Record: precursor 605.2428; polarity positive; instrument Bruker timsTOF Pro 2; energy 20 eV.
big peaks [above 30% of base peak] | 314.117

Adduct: [2M+Na]+
Neutral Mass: 291.1271
Formula: C16H18FNO3
Fragments: 314.117 C16H18FNNaO3+
